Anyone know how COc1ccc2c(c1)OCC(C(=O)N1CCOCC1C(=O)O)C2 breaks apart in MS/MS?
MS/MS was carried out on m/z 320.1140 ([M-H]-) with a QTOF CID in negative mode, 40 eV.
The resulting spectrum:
130.051 4
133.030 17
146.038 3
148.053 39
163.076 100
174.032 17
Collision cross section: 180.7
